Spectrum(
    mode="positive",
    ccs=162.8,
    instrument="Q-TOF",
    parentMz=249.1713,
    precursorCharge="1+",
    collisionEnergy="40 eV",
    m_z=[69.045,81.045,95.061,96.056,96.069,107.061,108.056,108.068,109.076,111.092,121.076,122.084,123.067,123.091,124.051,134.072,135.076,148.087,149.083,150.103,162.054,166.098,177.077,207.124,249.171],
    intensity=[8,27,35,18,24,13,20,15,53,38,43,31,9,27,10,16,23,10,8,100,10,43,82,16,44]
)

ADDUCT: [M+H]+
NEUTRAL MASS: 248.1637
PRECURSOR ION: C13H21N4O+
FRAGMENTS: 177.077 C8H9N4O+; 123.091 C7H11N2+; 122.084 C7H10N2+; 121.076 C7H9N2+; 111.092 C6H11N2+; 109.076 C6H9N2+; 95.061 C5H7N2+; 81.045 C4H5N2+
FORMULA: C13H20N4O
RDBE: 6
GROUPS: imidazole
SMILES: CCCCc1nc(Cn2ccnc2C(C)C)no1
